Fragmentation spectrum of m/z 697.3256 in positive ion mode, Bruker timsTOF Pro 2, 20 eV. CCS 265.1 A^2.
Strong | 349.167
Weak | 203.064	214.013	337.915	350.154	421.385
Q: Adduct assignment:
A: [2M+H]+
Q: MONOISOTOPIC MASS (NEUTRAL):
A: 348.1586
Q: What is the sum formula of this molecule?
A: C20H20N4O2
Q: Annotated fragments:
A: 349.167 C20H21N4O2+
